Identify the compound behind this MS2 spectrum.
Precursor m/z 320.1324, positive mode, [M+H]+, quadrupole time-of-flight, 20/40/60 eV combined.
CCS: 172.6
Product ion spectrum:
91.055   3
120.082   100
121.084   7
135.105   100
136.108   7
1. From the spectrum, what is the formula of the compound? C17H21NO3S
2. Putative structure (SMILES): c1ccc(C)c(NS(=O)(=O)c2cc(C)ccc2OC)c1CC
